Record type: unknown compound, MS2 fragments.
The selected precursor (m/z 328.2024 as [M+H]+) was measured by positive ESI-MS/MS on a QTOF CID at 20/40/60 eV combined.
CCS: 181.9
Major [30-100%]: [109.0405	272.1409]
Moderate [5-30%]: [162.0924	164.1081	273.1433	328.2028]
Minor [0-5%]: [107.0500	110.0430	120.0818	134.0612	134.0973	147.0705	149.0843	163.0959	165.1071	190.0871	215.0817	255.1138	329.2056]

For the [M+H]+ case the neutral comes to 328.2024 - 1.0073 = 327.1951 Da.
Formula: C19H25N3O2, +1.4 ppm, RDBE 9 (one of 27 candidates at 10 ppm).
Interpretation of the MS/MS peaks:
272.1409 C15H18N3O2+, loss of butene (C4H8)
255.1138 C15H15N2O2+, loss of C4H11N
164.1081 C10H14NO+, loss of C9H12N2O
162.0924 C10H12NO+, loss of C9H14N2O
134.0612 C8H8NO+, loss of C11H18N2O
109.0405 C5H5N2O+, loss of C14H21NO
Which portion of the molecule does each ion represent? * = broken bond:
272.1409 *n1cc(C(=O)N2CC(C)Oc3cc(C)ccc32)c(C)n1
164.1081 *N1CC(C)Oc2cc(C)ccc21
162.0924 *N1CC(C)Oc2cc(C)ccc21
109.0405 *C(=O)c1cn(*)nc1C
Record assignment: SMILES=Cc1ccc2c(c1)OC(C)CN2C(=O)c1cn(C(C)(C)C)nc1C; formula=C19H25N3O2
